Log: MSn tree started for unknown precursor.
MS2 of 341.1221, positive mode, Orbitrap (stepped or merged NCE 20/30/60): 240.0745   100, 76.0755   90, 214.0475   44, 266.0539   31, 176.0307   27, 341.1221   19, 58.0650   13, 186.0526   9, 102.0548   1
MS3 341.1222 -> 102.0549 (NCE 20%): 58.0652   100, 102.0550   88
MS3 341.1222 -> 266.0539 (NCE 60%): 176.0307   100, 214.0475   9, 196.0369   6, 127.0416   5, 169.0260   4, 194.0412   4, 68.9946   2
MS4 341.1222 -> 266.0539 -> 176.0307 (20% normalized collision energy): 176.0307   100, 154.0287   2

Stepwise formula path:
C15H16F3N4O2+ -(C11H8F3N3)-> C4H8NO2+
C15H16F3N4O2+ -(C3H9NO)-> C12H7F3N3O+
- Give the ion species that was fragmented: [M+H]+
- What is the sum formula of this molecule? C15H15F3N4O2
- SMILES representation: CC(CO)NC(=O)Nc1cnc(-c2cccc(C(F)(F)F)c2)cn1
